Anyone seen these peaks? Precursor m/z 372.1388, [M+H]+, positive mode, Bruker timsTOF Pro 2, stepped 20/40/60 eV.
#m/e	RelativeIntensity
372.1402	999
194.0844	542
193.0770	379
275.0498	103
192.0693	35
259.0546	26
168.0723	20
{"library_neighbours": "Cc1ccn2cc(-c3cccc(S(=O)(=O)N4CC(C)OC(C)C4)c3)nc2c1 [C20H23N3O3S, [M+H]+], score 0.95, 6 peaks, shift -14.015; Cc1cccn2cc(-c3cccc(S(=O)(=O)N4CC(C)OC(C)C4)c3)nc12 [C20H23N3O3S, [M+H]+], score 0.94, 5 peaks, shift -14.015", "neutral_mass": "371.1304", "formula": "C19H21N3O3S", "fragments": "193.0770 C13H9N2+", "smiles": "CC1CN(S(=O)(=O)c2cccc(-c3cn4ccccc4n3)c2)CC(C)O1"}
